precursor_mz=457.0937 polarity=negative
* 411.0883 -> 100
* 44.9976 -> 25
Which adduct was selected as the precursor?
[M+HCOO]-
Proposed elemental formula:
C19H22Cl2N2O4
For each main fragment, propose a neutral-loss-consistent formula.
411.0883 C19H21Cl2N2O4-
Write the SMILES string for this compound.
CCOc1c(Cl)cc(C(=O)NCC(c2ccco2)N2CCOCC2)cc1Cl
MS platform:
Orbitrap ID-X
Energy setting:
NCE 20%
